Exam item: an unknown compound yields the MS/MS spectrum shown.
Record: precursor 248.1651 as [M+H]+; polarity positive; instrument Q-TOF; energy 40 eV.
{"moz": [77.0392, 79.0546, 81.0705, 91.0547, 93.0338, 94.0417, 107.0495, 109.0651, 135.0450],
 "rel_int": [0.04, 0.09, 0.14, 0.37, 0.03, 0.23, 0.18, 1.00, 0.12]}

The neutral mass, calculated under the [M+H]+ assumption, is 248.1651 - 1.0073 = 247.1578 Da.
Considering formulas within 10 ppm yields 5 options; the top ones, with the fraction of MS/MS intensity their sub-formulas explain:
C8H21N7S -0.4 ppm, 61%
C15H21NO2 +2.4 ppm, 100%
C8H18FN7O +8.6 ppm, 67%
m/z 135.0450 fits C8H7O2+ from C15H21NO2 but has no sub-formula in C8H18FN7O.
Since C15H21NO2 explains more fragment intensity than any rival, it was chosen (+2.4 ppm, RDBE 6).
With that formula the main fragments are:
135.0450 C8H7O2+, loss of C7H15N
109.0651 C7H9O+, loss of C8H13NO
107.0495 C7H7O+, loss of C8H15NO
91.0547 C7H7+, loss of C8H15NO2
81.0705 C6H9+, loss of C9H13NO2
Verdict: Cc1ccc(C(N)=O)cc1OCCC1CCCC1 (formula C15H21NO2).
